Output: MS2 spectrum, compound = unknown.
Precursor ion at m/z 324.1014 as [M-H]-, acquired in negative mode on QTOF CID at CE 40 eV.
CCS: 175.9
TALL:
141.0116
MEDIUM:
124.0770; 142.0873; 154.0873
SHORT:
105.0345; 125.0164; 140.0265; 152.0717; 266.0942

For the [M-H]- case the neutral comes to 324.1014 + 1.0073 = 325.1087 Da.
Elemental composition C16H20ClNO4 (+1.8 ppm, RDBE 7), picked from 55 formulas within 10 ppm.
My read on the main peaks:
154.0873 C8H12NO2-, loss of C8H7ClO2
142.0873 C7H12NO2-, loss of C9H7ClO2
141.0116 C7H6ClO-, loss of C9H13NO3
124.0770 C7H10NO-, loss of C9H9ClO3
Here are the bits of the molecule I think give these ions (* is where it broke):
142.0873 *NC1CCC(C(=O)O)CC1
141.0116 *Oc1ccc(Cl)cc1C
Assigned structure Cc1cc(Cl)ccc1OCC(=O)NC1CCC(C(=O)O)CC1; molecular formula C16H20ClNO4.
